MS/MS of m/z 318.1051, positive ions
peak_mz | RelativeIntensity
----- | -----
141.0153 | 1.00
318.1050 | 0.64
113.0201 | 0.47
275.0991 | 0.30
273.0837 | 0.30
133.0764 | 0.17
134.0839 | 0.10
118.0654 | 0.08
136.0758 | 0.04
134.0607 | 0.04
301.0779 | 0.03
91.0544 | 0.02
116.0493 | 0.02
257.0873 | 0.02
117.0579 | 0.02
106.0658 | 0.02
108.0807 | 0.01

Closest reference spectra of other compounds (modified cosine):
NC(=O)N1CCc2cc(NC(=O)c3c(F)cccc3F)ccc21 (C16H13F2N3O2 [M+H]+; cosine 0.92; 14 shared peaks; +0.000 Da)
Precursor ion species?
[M+H]+
Neutral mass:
317.0976
Formula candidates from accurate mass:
C16H13F2N3O2 (+0.8 ppm), C13H20ClN3O2S (+4.3 ppm), C11H16FN5O3S (+6.4 ppm), C10H15F4N3O4 (-6.5 ppm); 56 CHNOPSFCl formulas within 10 ppm
Formula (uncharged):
C16H13F2N3O2
What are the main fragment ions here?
275.0991 C15H13F2N2O+, 273.0837 C15H11F2N2O+, 141.0153 C7H3F2O+, 133.0764 C8H9N2+, 113.0201 C6H3F2+
Structural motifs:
amide, urea, benzene ring, aryl fluoride
Compound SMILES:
NC(=O)N1CCc2cc(NC(=O)c3ccc(F)c(F)c3)ccc21
Which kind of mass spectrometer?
Bruker timsTOF Pro 2
CE:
stepped 20/40/60 eV
Collision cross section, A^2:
178.3
